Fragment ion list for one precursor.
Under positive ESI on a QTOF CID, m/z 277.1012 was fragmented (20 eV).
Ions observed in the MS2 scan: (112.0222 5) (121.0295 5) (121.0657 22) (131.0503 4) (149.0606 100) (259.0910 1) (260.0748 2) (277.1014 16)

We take [M+H]+, so the intact neutral weighs 277.1012 - 1.0073 = 276.0939 Da.
36 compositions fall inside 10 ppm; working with C14H16N2O2S (+2.4 ppm; RDBE 8).
Key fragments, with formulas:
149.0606 C9H9O2+, loss of C5H8N2S
131.0503 C9H7O+, loss of C5H10N2OS
121.0657 C8H9O+, loss of C6H8N2OS
121.0295 C7H5O2+, loss of C7H12N2S
112.0222 C5H6NS+, loss of C9H11NO2
Explained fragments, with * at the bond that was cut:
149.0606 *C(=O)c1ccccc1OCC
121.0657 *c1ccccc1OCC
121.0295 *Oc1ccccc1C(*)=O
112.0222 *Cc1csc(C)n1
Pretty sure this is CCOc1ccccc1C(=O)NCc1csc(C)n1 - formula checks out as C14H16N2O2S.
